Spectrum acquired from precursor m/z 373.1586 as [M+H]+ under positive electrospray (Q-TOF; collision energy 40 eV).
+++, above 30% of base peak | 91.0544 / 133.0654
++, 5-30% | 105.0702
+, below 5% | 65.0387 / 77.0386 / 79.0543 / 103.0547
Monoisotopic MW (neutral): 372.1508
PRECURSOR_FORMULA: C20H25N2O3S+
Fragment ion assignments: 133.0654 C9H9O+; 105.0702 C8H9+; 103.0547 C8H7+; 91.0544 C7H7+; 79.0543 C6H7+
Q: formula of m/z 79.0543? C6H7+
Proposed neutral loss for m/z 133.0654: C11H16N2O2S
Fingerprint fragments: 91.0544 = benzyl/tropylium, 77.0386 = phenyl
Chemical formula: C20H24N2O3S
Number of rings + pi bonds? 10
Substructure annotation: amide, sulfonamide, benzene ring, piperazine
Give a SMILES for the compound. CCc1ccc(C(=O)N2CCN(S(=O)(=O)Cc3ccccc3)CC2)cc1
Name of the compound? 1-(4-ethylbenzoyl)-4-phenylmethanesulfonylpiperazine
